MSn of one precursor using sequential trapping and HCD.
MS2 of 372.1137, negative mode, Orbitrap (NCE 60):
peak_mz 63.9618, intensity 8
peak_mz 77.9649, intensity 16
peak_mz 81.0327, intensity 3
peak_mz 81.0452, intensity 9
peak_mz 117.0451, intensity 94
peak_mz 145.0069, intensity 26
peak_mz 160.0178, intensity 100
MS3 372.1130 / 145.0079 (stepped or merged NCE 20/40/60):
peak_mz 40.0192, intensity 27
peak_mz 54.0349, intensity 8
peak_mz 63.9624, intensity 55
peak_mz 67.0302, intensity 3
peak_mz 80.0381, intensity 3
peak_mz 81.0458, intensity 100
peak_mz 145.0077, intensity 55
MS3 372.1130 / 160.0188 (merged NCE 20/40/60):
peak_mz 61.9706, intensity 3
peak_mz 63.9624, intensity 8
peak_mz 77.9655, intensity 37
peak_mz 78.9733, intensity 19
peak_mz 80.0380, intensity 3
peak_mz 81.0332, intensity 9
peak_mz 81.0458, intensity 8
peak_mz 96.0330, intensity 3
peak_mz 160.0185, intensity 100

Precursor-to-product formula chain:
C17H18N5O3S-, minus C13H13N3O gives C4H5N2O2S-
C17H18N5O3S-, minus C13H12N2O gives C4H6N3O2S-
Question: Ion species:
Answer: [M-H]-
Question: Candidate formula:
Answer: C17H19N5O3S
Question: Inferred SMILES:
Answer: Cn1cnc(S(=O)(=O)N2CCC(C(=O)Nc3cccc(C#N)c3)CC2)c1
